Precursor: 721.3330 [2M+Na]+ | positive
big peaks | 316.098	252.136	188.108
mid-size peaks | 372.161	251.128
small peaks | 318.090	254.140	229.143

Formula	C19H27NO3S
Fragments	372.161 C19H27NNaO3S+, 316.098 C15H19NNaO3S+, 252.136 C15H19NNaO+
Groups	amide; sulfone; benzene ring
Smiles	CC(C)(C)S(=O)(=O)Cc1cccc(NC(=O)CC2=CCCCC2)c1
Name	2-(cyclohex-1-en-1-yl)-N-{3-[(2-methylpropane-2-sulfonyl)methyl]phenyl}acetamide
Instrument	Bruker timsTOF Pro 2
Collision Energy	60 eV
Ccs	265.7
